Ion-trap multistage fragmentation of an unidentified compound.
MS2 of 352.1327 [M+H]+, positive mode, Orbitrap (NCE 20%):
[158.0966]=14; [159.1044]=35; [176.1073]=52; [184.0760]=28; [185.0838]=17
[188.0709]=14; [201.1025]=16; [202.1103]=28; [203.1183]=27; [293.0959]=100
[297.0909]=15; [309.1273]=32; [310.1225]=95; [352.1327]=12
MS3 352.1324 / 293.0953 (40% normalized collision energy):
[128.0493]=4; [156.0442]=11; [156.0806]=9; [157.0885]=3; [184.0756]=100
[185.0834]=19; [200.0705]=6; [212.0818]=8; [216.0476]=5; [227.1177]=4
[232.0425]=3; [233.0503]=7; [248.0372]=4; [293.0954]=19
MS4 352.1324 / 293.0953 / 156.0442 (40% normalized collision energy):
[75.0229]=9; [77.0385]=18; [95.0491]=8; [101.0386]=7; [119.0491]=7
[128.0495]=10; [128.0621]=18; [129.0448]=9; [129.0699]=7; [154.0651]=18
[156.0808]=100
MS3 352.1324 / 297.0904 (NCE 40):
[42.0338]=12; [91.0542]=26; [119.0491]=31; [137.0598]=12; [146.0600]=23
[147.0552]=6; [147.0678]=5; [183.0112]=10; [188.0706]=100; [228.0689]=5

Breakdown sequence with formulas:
C16H22N3O4S+, minus C2H5NO gives C14H17N2O3S+
C16H22N3O4S+, minus C3H5N gives C13H17N2O4S+
Assigned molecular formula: C16H21N3O4S
2D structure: c1(C)ccc(-c2c(CC)noc2NC(C)=O)cc1S(=O)(=O)NCC
Known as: N-{3-ETHYL-4-[3-(ETHYLSULFAMOYL)-4-METHYLPHENYL]-1,2-OXAZOL-5-YL}ACETAMIDE
